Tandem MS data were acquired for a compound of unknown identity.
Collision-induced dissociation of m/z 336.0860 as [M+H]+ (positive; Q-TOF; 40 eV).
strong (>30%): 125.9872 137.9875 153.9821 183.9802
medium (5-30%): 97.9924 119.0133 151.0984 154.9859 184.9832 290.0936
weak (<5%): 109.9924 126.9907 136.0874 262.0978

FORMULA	C14H14ClN5O3
SMILES	O=C(c1ccc([N+](=O)[O-])c(Cl)c1)N1CCC(c2nnc[nH]2)CC1
